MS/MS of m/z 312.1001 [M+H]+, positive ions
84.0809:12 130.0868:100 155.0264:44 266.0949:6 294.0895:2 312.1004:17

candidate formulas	C15H18ClNO4 (+1.2 ppm), C10H19Cl2N5O2 (+4.0 ppm), C13H14F5NO2 (-5.3 ppm), C9H16F2N5O3P (-9.8 ppm); 51 CHNOPSFCl formulas within 10 ppm
formula	C15H18ClNO4
smiles	C1CCCC(C(=O)O)N1C(=O)Cc1cc(Cl)ccc1OC
instrument	Bruker timsTOF Pro 2
collision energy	20 eV
ccs	169.5
